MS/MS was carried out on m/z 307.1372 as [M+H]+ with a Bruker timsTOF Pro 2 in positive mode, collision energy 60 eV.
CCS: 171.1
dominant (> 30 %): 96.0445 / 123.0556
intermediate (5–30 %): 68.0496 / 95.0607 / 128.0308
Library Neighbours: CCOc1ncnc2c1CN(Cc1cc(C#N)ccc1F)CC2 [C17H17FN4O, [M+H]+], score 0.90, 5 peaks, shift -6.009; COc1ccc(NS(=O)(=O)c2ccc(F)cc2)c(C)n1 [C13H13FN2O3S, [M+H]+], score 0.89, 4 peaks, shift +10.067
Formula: C15H16F2N4O
Precursor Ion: C15H17F2N4O+
Smiles: CCOc1ncnc2c1CN(Cc1cc(F)ncc1F)CC2
